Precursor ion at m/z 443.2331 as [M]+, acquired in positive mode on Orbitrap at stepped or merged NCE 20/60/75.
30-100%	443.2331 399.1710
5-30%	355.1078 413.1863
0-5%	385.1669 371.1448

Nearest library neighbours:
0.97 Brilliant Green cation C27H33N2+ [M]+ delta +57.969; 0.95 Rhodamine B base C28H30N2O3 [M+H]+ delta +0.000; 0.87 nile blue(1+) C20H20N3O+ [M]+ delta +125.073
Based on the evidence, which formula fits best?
C28H31N2O3+
Any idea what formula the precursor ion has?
C28H31N2O3+
Structure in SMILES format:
CCN(CC)c1ccc2c(-c3ccccc3C(=O)O)c3ccc(=[N+](CC)CC)cc-3oc2c1
Name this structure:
Rhodamine B cation
